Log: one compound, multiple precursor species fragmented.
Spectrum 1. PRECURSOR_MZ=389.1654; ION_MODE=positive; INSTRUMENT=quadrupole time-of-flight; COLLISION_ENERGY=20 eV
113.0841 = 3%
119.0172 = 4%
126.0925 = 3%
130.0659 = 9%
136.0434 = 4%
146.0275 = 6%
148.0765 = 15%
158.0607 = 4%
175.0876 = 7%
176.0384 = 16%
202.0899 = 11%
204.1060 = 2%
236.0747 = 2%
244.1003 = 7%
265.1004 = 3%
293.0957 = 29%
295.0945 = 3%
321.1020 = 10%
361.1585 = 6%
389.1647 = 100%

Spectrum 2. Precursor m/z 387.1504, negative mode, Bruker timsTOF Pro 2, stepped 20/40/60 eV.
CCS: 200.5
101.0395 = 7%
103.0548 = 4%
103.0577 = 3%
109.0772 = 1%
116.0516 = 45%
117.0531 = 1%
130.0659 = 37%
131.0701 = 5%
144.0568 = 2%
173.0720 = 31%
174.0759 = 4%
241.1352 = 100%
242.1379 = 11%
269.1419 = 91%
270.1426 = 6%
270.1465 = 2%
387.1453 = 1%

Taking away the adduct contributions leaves 388.1581 from 389.1654 as [M+H]+; 388.1577 from 387.1504 as [M-H]-.
1. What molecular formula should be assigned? C19H24N4O3S
2. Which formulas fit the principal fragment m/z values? from the [M-H]- precursor, 269.1419 C15H17N4O-
3. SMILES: c1c(-c2ccccc2)nnn1CC(=O)N(C1CCCC1)C1CCS(=O)(=O)C1
